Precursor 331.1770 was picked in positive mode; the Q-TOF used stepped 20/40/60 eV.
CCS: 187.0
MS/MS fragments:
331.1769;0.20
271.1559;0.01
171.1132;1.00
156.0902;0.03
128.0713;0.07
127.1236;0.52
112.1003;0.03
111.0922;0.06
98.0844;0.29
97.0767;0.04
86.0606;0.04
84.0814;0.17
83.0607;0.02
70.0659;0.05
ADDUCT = [M+H]+
NEUTRAL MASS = 330.1692
PRECURSOR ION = C17H23N4O3+
FRAGMENTS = 171.1132 C8H15N2O2+, 128.0713 C6H10NO2+, 127.1236 C7H15N2+, 98.0844 C5H10N2+, 84.0814 C5H10N+
FORMULA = C17H22N4O3
RDBE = 9
GROUPS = carboxylic acid; tertiary amine; benzene ring; piperazine
SMILES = N1(Cc2nc(-c3ccc(C)cc3)no2)CCN(CCC(=O)O)CC1
